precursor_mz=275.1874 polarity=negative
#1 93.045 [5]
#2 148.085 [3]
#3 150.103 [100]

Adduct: [M-H]-
Formula: C15H24N4O
Smiles: O=C(NC1CCCCC1)N1CCCCC1c1ncc[nH]1
Instrument: Bruker timsTOF Pro 2
Collision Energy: stepped 20/40/60 eV
Ccs: 191.2
